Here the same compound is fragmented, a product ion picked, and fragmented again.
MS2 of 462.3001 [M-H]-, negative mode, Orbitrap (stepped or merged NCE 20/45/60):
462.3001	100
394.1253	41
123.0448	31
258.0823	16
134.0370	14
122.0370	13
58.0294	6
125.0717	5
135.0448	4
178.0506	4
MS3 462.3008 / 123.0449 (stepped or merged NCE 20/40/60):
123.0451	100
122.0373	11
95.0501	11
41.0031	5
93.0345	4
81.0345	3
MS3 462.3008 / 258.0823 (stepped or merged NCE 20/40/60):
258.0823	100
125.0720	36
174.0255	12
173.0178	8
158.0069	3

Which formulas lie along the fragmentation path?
C30H40NO3-, minus C23H33NO gives C7H7O2-
What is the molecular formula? C30H41NO3. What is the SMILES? C(=CCC=CCC=CCCC(=O)NCCc1ccc(O)c(O)c1)CC=CCC=CCC=CCC. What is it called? dopamine-C22:6.
